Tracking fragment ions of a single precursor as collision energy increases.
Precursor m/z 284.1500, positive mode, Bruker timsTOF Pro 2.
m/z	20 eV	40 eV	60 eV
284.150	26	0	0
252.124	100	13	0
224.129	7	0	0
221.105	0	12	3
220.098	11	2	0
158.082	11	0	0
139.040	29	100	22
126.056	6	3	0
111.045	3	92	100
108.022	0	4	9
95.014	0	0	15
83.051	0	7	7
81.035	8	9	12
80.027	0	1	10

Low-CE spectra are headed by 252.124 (C13H18NO4+); high-CE spectra are headed by 111.045 (C6H7O2+).
adduct: [M+H]+
formula: C14H21NO5
smiles: COCc1ccc(C(=O)N2CC(OC)CC2COC)o1
